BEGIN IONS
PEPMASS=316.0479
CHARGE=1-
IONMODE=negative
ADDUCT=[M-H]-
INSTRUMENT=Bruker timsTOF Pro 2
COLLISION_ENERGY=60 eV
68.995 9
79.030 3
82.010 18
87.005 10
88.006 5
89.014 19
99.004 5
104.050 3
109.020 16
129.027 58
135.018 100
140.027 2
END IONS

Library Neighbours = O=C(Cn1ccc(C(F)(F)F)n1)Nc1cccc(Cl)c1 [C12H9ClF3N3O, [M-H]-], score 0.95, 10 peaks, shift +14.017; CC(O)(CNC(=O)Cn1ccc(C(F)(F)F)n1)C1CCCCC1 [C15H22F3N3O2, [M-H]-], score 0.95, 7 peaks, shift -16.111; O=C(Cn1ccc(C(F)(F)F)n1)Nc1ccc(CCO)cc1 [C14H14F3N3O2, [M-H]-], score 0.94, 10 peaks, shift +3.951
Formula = C13H11ClF3N3O
Rdbe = 8
Smiles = Cc1ccc(NC(=O)Cn2ccc(C(F)(F)F)n2)c(Cl)c1
